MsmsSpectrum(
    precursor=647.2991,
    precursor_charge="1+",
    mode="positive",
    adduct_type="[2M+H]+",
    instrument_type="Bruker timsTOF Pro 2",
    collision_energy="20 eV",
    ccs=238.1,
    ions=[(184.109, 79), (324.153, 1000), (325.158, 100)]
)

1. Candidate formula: C16H19F2N3O2
